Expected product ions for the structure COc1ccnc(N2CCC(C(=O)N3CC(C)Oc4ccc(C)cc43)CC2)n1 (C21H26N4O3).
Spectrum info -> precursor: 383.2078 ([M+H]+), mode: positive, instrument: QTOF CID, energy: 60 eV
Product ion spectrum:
82.029; 5
95.061; 7
108.046; 5
109.040; 66
123.093; 5
133.076; 4
138.067; 100
150.067; 7
163.077; 6
164.083; 61
176.083; 15
190.098; 10
192.114; 26
